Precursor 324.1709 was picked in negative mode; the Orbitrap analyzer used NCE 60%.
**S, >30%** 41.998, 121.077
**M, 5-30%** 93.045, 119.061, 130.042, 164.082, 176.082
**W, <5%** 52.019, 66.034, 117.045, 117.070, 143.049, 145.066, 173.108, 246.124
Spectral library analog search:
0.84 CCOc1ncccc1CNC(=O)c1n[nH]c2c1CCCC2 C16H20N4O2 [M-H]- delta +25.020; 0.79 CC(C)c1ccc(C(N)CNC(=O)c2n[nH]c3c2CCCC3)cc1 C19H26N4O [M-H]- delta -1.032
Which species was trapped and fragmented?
[M-H]-
What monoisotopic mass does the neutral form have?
325.1790
Which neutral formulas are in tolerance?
C11H27N5O4S (-0.6 ppm), C19H23N3O2 (-2.6 ppm), C11H25ClFN7O (-3.5 ppm); 14 CHNOPSFCl formulas within 5 ppm
Empirical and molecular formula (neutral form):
C19H23N3O2
Q: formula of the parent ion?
C19H22N3O2-
Are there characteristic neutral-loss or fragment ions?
41.998 = cyanate
Resolved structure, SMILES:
O=C(NCC1(C(O)c2ccccc2)CC1)c1n[nH]c2c1CCCC2
